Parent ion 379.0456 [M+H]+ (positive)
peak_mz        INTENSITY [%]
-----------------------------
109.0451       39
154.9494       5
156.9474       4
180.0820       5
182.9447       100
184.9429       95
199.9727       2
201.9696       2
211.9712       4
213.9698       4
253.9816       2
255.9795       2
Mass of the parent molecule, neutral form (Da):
378.0379
Q: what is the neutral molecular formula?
C17H16BrFN2O2
Fragment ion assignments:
180.0820 C10H11FNO+, 154.9494 C6H4Br+, 109.0451 C7H6F+
What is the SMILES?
O=C(CCNC(=O)c1ccc(Br)cc1)NCc1ccccc1F
Instrument:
Bruker timsTOF Pro 2
CE:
40 eV
Collision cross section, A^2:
185.9
